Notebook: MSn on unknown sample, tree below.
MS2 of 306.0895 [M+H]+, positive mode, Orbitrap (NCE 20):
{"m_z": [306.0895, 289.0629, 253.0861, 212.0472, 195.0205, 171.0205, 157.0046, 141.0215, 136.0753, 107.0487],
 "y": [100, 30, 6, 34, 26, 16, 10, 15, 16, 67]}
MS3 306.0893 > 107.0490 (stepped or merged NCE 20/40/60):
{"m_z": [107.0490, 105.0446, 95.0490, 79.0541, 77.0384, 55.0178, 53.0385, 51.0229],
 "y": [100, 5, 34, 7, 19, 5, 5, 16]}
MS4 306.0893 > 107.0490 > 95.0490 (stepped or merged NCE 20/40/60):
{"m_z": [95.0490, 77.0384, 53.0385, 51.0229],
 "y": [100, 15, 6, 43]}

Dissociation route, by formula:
C16H17ClNO3+ -(C9H10ClNO2)-> C7H7O+ -(C)-> C6H7O+
1. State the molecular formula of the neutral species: C16H16ClNO3
2. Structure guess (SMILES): Oc1ccc(C2CNCCc3c2cc(O)c(O)c3Cl)cc1
3. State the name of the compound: fenoldopam
